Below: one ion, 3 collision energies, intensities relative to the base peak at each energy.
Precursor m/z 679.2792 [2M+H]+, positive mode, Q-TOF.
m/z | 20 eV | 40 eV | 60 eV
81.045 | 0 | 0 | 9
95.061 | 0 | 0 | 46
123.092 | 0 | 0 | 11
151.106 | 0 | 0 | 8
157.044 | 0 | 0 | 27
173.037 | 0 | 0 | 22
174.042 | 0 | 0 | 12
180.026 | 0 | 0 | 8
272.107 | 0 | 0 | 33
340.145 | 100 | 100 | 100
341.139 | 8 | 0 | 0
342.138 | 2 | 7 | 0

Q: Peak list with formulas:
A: 157.044 C6H9N2OS+, 123.092 C7H11N2+, 95.061 C5H7N2+
Q: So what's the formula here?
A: C14H21N5O3S
Q: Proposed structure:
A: N1(S(=O)(=O)c2cnn(C(C)C)c2)CC(OC)CC1c1ncc[nH]1
Q: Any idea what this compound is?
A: 4-{[(4R)-2-(1H-imidazol-2-yl)-4-methoxypyrrolidin-1-yl]sulfonyl}-1-(propan-2-yl)-1H-pyrazole
